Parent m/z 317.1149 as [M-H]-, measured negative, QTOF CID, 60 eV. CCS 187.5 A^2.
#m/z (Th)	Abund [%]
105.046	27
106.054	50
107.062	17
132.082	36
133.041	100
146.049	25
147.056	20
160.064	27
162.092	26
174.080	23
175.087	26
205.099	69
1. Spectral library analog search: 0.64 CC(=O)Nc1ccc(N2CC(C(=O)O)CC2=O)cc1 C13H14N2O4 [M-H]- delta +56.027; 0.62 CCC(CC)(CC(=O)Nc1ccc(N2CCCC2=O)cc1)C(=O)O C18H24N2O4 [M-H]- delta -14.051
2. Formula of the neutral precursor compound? C16H18N2O5
3. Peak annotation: 205.099 C11H13N2O2-, 175.087 C10H11N2O-, 162.092 C10H12NO-, 160.064 C9H8N2O-, 133.041 C7H5N2O-, 132.082 C9H10N-, 106.054 C6H6N2-, 105.046 C6H5N2-
4. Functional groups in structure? carboxylic acid; amide; benzene ring
5. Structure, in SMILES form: O=C(Nc1ccc(NC(=O)C2(C(=O)O)CC2)cc1)C1CCCO1
